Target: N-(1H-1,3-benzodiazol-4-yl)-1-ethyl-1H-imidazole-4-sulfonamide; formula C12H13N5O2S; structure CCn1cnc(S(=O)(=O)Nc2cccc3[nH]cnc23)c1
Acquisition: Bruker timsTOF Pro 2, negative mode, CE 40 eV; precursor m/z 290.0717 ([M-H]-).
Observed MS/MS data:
(159.024 68) (C5H7N2O2S-) | (131.050 74) | (95.062 100) (C5H7N2-) | (67.030 5) (C3H3N2-) | (63.963 8) (O2S-)
CCS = 157.8
